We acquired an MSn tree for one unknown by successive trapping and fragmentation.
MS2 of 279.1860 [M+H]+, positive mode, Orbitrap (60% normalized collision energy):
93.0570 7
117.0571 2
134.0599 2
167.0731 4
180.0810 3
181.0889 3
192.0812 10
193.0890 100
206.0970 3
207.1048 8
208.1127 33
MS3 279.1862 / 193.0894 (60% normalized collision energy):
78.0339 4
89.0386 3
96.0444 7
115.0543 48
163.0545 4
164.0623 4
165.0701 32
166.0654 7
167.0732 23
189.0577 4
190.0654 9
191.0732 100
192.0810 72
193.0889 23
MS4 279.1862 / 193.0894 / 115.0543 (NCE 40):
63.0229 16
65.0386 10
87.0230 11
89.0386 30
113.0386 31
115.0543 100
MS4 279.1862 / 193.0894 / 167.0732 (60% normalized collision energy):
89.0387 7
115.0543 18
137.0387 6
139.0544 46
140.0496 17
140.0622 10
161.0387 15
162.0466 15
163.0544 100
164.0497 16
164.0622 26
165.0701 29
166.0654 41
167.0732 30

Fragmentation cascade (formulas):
C19H23N2+, minus C5H12N gives C14H11N+, minus C5H4N gives C9H7+
C19H23N2+, minus C5H12N gives C14H11N+, minus C2H2 gives C12H9N+
Proposed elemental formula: C19H22N2
Class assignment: Benzene and substituted derivatives / Styrenes
Proposed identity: triprolidine
Identify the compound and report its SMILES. Cc1ccc(C(=CCN2CCCC2)c2ccccn2)cc1
